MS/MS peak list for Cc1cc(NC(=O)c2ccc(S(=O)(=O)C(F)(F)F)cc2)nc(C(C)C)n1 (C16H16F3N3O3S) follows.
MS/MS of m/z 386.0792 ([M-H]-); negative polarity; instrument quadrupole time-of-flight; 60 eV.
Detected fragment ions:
moz=68.996, intensity=4 / moz=76.032, intensity=44 / moz=82.961, intensity=26 / moz=106.041, intensity=32 / moz=132.958, intensity=26 / moz=134.071, intensity=3 / moz=135.057, intensity=3 / moz=139.994, intensity=75 / moz=143.038, intensity=3 / moz=151.088, intensity=7 / moz=160.052, intensity=21 / moz=174.068, intensity=2 / moz=176.083, intensity=51 / moz=238.098, intensity=100 / moz=252.114, intensity=36 / moz=253.122, intensity=55
CCS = 192.1
